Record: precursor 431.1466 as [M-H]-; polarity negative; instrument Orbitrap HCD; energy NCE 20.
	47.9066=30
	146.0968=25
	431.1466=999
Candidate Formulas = C22H28N2O3S2 (-0.6 ppm), C17H29ClN6OS2 (+1.4 ppm), C13H28N4O10S (+2.9 ppm), C13H29ClN6O6S (-4.4 ppm); 105 CHNOPSFCl formulas within 5 ppm
Formula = C22H28N2O3S2
Precursor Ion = C22H27N2O3S2-
Smiles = CCc1ccc(C(C)NS(=O)(=O)c2cc3c(s2)CCN(C(=O)C2CCC2)C3)cc1
Name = 5-CYCLOBUTANECARBONYL-N-[1-(4-ETHYLPHENYL)ETHYL]-4H,5H,6H,7H-THIENO[3,2-C]PYRIDINE-2-SULFONAMIDE
